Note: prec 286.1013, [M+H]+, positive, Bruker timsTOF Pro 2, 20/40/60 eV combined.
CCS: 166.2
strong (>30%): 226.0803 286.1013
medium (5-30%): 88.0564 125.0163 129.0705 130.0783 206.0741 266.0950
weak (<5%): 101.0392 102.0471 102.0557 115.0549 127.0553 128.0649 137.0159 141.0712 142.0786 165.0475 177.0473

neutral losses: FH (hydrogen fluoride) to 266.0950, C2H4O2 (acetic acid) to 226.0803
formula: C14H17ClFNO2
name: 3-[4-(3-chlorophenyl)-4-fluoropiperidin-1-yl]propanoic acid
smiles: O=C(O)CCN1CCC(F)(c2cccc(Cl)c2)CC1
